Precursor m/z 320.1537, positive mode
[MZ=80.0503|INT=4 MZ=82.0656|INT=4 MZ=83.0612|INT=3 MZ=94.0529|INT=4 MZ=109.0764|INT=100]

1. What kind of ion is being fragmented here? [M+H]+
2. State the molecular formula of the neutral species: C17H22ClN3O
3. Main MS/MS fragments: 109.0764 C6H9N2+, 94.0529 C5H6N2+, 82.0656 C5H8N+
4. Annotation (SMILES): Cc1cnn(C)c1CN1CC(CO)C(c2ccc(Cl)cc2)C1
5. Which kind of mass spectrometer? Bruker timsTOF Pro 2
6. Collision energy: 60 eV
